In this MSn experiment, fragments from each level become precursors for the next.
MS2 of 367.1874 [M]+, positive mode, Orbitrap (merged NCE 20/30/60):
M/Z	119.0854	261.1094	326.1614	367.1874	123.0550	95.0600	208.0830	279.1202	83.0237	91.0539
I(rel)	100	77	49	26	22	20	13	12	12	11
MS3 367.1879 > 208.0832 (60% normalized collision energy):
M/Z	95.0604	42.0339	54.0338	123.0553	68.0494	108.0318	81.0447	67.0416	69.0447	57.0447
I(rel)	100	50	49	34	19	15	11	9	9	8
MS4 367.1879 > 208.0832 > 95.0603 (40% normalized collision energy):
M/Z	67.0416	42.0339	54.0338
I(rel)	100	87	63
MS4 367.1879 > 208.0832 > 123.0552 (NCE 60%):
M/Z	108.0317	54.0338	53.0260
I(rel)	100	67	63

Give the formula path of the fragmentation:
C19H23N6O2+ -(C11H13N)-> C8H10N5O2+ -(C3H3N3O2)-> C5H7N2+
C19H23N6O2+ -(C11H13N)-> C8H10N5O2+ -(C2H3N3O)-> C6H7N2O+
Question: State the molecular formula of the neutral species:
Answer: C19H23N6O2+
Question: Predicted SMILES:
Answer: O=C1N(C)C2=NC3=[N+](C(C)C(C)=NN3)C2C(=O)N1Cc1cc(C)ccc1C
